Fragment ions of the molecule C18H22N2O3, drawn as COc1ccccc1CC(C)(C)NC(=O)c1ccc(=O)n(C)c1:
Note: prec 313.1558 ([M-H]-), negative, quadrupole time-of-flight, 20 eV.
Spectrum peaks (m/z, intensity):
106.0417[80] (C7H6O-),
121.0660[91] (C8H9O-),
150.0552[15],
151.0500[9] (C7H7N2O2-),
191.0821[100] (C10H11N2O2-),
224.0713[3],
281.1230[3],
281.1289[20] (C17H17N2O2-),
313.1555[87] (C18H21N2O3-)
